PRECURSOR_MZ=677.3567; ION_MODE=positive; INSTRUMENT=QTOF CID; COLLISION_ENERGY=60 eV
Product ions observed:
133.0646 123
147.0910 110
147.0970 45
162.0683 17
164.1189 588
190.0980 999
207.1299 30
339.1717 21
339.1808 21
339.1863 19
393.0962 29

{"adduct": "[2M+H]+", "neutral_mass": "338.1743", "formula": "C19H22N4O2", "fragments": "190.0980 C10H12N3O+, 164.1189 C9H14N3+, 147.0910 C9H11N2+, 133.0646 C9H9O+", "smiles": "OC1Cc2ccccc2C1NC(=O)NC1CCN(c2ccccn2)C1"}
